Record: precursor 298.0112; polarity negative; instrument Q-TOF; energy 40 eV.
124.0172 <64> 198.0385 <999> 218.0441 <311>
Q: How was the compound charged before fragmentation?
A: [M-H]-
Q: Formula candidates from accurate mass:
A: C13H11ClFNO2S (+0.6 ppm), C10H6FN3O7 (-1.7 ppm), C14H3F6N (+5.0 ppm); 60 CHNOPSFCl formulas within 10 ppm
Q: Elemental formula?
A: C13H11ClFNO2S
Q: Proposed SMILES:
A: CC(C)(C(=O)O)c1csc(-c2c(F)cccc2Cl)n1
